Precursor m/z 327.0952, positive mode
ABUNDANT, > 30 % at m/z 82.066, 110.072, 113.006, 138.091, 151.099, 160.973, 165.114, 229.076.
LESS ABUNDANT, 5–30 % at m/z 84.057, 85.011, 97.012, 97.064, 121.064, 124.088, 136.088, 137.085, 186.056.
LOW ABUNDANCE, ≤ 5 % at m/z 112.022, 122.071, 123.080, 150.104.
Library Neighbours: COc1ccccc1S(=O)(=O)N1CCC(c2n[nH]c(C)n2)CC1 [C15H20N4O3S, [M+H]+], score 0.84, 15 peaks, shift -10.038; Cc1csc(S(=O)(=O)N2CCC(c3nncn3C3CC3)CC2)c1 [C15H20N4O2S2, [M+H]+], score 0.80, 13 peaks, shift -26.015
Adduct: [M+H]+
Candidate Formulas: C15H13F3N2O3 (+0.3 ppm), C19H16FO2P (+2.2 ppm), C13H18N4O2S2 (+2.5 ppm), C13H10F4N6 (-7.3 ppm), C11H18O11 (+9.2 ppm); 82 CHNOPSFCl formulas within 10 ppm
Formula: C13H18N4O2S2
Groups: sulfonamide, piperidine, thiophene
Smiles: Cc1nc(C2CCN(S(=O)(=O)c3ccc(C)s3)CC2)n[nH]1
Instrument: Bruker timsTOF Pro 2
Collision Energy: 40 eV
Ccs: 170.0
